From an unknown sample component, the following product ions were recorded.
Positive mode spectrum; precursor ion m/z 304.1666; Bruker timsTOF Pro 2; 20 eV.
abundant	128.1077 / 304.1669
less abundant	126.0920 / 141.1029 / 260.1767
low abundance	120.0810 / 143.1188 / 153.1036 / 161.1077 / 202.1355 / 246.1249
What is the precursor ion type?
[M+H]+
Neutral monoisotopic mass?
303.1583
Best-matching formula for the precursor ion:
C16H22N3O3+
Annotate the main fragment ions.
260.1767 C15H22N3O+, 161.1077 C10H13N2+, 128.1077 C7H14NO+, 126.0920 C7H12NO+
Mass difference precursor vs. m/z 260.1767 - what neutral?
CO2
MolecularFormula:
C16H21N3O3
Please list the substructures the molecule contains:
tertiary amine, benzene ring, morpholine
Structure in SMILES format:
Cc1ccccc1-c1noc(=O)n1CCN1CCOC(C)C1
